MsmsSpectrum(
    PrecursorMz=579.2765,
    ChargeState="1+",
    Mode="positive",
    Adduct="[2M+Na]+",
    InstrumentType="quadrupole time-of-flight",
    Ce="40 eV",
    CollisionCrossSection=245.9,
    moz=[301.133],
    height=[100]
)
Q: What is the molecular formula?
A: C15H19FN2O2
Q: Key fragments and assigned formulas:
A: 301.133 C15H19FN2NaO2+
Q: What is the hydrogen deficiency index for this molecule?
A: 7
